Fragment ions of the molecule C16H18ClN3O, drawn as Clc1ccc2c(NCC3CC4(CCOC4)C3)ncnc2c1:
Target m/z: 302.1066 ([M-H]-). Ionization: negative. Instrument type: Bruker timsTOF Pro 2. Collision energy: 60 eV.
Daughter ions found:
140.026 15 = C8H2N3-
151.007 4
155.062 3 = C10H7N2-
167.048 4
176.003 100 = C8H3ClN3-
178.018 10 = C8H5ClN3-
191.038 15 = C10H8ClN2-
202.017 2 = C10H5ClN3-
218.050 6 = C11H9ClN3-
